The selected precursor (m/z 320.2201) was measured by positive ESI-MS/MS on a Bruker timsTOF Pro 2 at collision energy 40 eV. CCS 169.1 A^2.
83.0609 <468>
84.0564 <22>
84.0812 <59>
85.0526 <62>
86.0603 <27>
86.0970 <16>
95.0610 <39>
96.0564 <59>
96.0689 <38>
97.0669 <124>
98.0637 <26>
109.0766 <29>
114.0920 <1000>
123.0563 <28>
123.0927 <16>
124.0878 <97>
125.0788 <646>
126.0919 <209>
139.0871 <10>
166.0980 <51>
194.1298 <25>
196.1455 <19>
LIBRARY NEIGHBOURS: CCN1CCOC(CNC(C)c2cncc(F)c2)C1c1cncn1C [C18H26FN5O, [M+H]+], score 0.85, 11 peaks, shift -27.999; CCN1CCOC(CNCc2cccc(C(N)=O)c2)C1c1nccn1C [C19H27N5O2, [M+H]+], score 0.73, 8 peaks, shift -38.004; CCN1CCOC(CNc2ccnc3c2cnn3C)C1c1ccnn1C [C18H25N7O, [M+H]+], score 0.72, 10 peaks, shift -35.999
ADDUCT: [M+H]+
NEUTRAL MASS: 319.2121
CANDIDATE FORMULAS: C12H26FN7O2 (-1.2 ppm), C15H25N7O (+2.4 ppm), C15H33N3S2 (+3.9 ppm), C17H31F2NS (-5.3 ppm); 14 CHNOPSFCl formulas within 10 ppm
FORMULA: C15H25N7O
PRECURSOR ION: C15H26N7O+
SMILES: Cn1nncc1CNCC1OCCN(CC)C1c1cncn1C
